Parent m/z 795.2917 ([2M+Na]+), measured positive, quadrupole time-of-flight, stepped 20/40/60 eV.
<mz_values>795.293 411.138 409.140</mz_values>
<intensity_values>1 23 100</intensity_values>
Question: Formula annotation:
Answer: C20H23ClN4O2
Question: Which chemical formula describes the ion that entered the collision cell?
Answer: C40H46Cl2N8NaO4+
